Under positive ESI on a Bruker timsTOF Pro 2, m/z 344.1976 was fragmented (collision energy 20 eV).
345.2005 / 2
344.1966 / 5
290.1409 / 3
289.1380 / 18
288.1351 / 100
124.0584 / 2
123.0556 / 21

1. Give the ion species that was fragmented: [M+H]+
2. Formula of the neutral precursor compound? C19H25N3O3
3. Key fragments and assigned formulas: 288.1351 C15H18N3O3+, 123.0556 C6H7N2O+
4. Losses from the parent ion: C4H8 (butene) to 288.1351
5. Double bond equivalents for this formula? 9
6. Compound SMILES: Cc1nn(C(C)(C)C)c(C)c1C(=O)NCCc1ccc2c(c1)OCO2
7. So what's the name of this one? N-[2-(1,3-dioxaindan-5-yl)ethyl]-1-tert-butyl-3,5-dimethyl-1H-pyrazole-4-carboxamide
